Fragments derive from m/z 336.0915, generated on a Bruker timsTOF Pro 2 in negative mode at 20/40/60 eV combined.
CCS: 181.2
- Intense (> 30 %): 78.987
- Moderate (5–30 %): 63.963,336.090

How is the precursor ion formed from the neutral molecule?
[M-H]-
Elemental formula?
C16H19NO5S
What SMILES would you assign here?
CCOc1ccccc1CNC(=O)c1ccc(CS(C)(=O)=O)o1
